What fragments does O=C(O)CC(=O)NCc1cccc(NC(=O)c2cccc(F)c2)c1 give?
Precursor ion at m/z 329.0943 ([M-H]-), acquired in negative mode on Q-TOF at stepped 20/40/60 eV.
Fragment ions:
+++ (>30%): [285.1058 [C16H14FN2O2-]]
++ (5-30%): [95.0296 [C6H4F-],189.0672 [C10H9N2O2-]]
+ (<5%): [75.0233 [C6H3-],145.0770 [C9H9N2-]]
CCS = 259.1
